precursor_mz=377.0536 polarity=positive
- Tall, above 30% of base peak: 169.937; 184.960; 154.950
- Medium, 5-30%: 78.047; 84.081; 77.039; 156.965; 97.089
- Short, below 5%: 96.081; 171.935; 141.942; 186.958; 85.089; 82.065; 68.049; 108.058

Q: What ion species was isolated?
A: [M+H]+
Q: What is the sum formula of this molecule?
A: C14H21BrN2O3S
Q: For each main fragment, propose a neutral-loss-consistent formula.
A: 184.960 C7H6BrO+; 169.937 C6H3BrO+; 156.965 C6H6Br+; 154.950 C6H4Br+; 97.089 C6H11N+; 84.081 C5H10N+; 78.047 C6H6+; 77.039 C6H5+
Q: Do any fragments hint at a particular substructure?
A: 84.081 = tetrahydropyridinium (piperidine type), 77.039 = phenyl
Q: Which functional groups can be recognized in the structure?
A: methoxy; secondary amine; sulfonamide; benzene ring; piperidine; aryl bromide
Q: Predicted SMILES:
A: CNCC1CCN(S(=O)(=O)c2cc(OC)ccc2Br)CC1
Q: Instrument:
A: Bruker timsTOF Pro 2
Q: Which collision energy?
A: 60 eV
Q: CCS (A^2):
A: 173.8
